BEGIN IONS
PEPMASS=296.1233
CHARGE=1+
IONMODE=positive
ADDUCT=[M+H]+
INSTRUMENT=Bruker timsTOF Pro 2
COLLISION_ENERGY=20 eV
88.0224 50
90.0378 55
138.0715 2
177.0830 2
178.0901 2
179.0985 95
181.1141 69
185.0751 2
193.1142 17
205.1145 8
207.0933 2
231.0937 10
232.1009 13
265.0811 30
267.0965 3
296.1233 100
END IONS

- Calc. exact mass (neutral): 295.1155
- Best-matching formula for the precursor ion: C14H19FN3OS+
- Major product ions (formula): 181.1141 C10H14FN2+; 179.0985 C10H12FN2+; 90.0378 C3H8NS+
- Peak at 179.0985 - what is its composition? C10H12FN2+
- Interpret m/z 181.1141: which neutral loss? C4H5NOS
- What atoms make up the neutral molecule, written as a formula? C14H18FN3OS
- Index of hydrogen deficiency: 7
- Substructure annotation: amide; secondary amine; aniline nitrogen; thioether; benzene ring; piperazine; aryl fluoride
- Predicted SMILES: c1cccc(F)c1N1CCN(C(=O)C2CSCN2)CC1
